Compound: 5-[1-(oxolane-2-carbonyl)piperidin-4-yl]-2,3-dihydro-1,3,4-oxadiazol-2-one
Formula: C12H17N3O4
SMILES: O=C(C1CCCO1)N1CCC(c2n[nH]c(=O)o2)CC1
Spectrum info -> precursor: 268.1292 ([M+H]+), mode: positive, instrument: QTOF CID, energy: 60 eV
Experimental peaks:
Low abundance [≤ 5 %]: 82.0529 [C4H6N2+],97.0763 [C5H9N2+],112.0757 [C6H10NO+],152.0831 [C7H10N3O+]
Less abundant [5–30 %]: 67.0553 [C5H7+],68.0490 [C4H6N+],80.0488 [C5H6N+],84.0814 [C5H10N+],94.0652 [C6H8N+],95.0729 [C6H9N+],125.0708 [C6H9N2O+]
Abundant [> 30 %]: 71.0495 [C4H7O+]
